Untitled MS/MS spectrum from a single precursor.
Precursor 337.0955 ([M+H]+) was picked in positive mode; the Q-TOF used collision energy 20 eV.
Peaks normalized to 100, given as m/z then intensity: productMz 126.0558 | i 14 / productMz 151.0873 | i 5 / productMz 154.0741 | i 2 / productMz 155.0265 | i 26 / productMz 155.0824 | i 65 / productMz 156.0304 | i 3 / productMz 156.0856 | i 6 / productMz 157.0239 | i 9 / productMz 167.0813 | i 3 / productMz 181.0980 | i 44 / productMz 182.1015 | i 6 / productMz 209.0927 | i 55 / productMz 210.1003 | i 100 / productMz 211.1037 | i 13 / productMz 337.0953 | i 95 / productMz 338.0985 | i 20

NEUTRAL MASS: 336.0877
PRECURSOR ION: C16H18ClN2O4+
FRAGMENTS: 210.1003 C10H14N2O3+, 209.0927 C10H13N2O3+, 181.0980 C9H13N2O2+, 155.0824 C7H11N2O2+, 155.0265 C8H8ClO+, 151.0873 C8H11N2O+, 126.0558 C6H8NO2+
FORMULA: C16H17ClN2O4
RDBE: 9
GROUPS: amide; alcohol; benzene ring; aryl chloride
SMILES: CC(Oc1ccccc1Cl)C(=O)N1CC(c2cc(CO)on2)C1
